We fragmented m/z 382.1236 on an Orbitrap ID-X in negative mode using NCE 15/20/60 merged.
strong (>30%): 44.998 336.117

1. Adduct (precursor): [M+HCOO]-
2. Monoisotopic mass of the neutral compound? 337.1249
3. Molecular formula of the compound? C19H19N3OS
4. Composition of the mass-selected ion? C20H20N3O3S-
5. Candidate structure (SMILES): CN(C)c1cccc(C(=O)NCc2ccnc(-c3ccsc3)c2)c1
